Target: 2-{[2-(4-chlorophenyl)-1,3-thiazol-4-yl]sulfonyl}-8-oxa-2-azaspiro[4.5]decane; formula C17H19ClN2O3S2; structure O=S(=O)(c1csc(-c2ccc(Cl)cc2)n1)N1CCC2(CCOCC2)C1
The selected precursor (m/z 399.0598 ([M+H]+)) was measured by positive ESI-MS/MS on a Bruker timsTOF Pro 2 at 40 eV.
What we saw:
```
94.0660		4 [C6H8N+]
96.0811		7 [C6H10N+]
123.0816		4 [C8H11O+]
138.0113		12
140.1079		47 [C8H14NO+]
154.9719		4
193.9829		18 [C9H5ClNS+]
194.9912		19
195.9988		100 [C9H7ClNS+]
257.9449		11 [C9H5ClNO2S2+]
259.9498		9
286.9707		4 [C10H8ClN2O2S2+]
399.0602		80 [C17H20ClN2O3S2+]
```
